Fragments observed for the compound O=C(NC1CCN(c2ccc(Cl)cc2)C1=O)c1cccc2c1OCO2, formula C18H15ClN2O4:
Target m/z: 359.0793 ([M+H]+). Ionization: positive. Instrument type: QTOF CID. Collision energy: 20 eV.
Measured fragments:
149.024[100.0]
194.037[21.8]
341.070[32.2]
359.080[60.8]
